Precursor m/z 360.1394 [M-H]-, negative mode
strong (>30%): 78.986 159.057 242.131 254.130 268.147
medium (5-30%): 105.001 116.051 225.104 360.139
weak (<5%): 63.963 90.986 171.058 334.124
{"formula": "C18H23N3O3S", "fragments": "268.147 C16H18N3O-; 254.130 C15H16N3O-; 242.131 C14H16N3O-; 225.104 C14H13N2O-; 159.057 C9H7N2O-; 116.051 C8H6N-; 105.001 C3H5O2S-; 78.986 CH3O2S-", "smiles": "c1cccc2[nH]c(C(=O)N3CCC(N4CCS(=O)(=O)CC4)CC3)cc12", "instrument": "Bruker timsTOF Pro 2", "collision_energy": "40 eV", "ccs": "194.8"}
